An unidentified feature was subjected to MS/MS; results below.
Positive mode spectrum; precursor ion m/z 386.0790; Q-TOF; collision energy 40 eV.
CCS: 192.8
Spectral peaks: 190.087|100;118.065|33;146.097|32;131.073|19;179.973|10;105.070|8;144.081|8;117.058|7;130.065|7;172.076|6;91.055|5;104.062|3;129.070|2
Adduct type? [M+H]+
Neutral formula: C16H14F3N3O3S
What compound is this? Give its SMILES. CC(NC(=O)c1csc(C(F)(F)F)n1)c1cccc(N2CCOC2=O)c1
Assigned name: N-{1-[3-(2-oxo-1,3-oxazolidin-3-yl)phenyl]ethyl}-2-(trifluoromethyl)-1,3-thiazole-4-carboxamide
